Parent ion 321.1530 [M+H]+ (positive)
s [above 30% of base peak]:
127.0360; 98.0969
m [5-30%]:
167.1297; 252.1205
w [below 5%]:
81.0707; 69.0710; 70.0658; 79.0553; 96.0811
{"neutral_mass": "320.1449", "formula": "C16H18F2N4O", "fragments": "252.1205 C14H16F2NO+; 167.1297 C8H15N4+; 127.0360 C7H5F2+; 98.0969 C6H12N+", "smiles": "O=C(Cc1c(F)cccc1F)N1CCCC(Cn2cncn2)C1", "name": "2-(2,6-difluorophenyl)-1-{3-[(1H-1,2,4-triazol-1-yl)methyl]piperidin-1-yl}ethan-1-one", "instrument": "Bruker timsTOF Pro 2", "collision_energy": "40 eV", "ccs": "169.2"}
